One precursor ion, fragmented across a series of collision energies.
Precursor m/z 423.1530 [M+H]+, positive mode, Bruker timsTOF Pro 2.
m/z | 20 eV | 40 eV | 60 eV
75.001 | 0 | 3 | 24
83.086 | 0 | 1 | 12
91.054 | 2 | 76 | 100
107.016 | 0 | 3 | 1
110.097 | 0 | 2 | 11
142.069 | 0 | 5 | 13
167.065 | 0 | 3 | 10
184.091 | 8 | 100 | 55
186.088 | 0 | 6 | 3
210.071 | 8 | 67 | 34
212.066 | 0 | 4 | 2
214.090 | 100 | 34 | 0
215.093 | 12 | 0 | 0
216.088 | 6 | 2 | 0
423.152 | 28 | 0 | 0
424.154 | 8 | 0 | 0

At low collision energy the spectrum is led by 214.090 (C10H16NO2S+); at high energy, 91.054 (C7H7+) takes over.
Label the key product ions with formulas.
214.090 C10H16NO2S+; 210.071 C9H12N3OS+; 184.091 C8H14N3S+; 167.065 C8H11N2S+; 91.054 C7H7+; 83.086 C6H11+
State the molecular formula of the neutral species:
C19H26N4O3S2
Identify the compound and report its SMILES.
O=C(NCCCS(=O)(=O)Cc1ccccc1)Nc1nnc(C2CCCCC2)s1
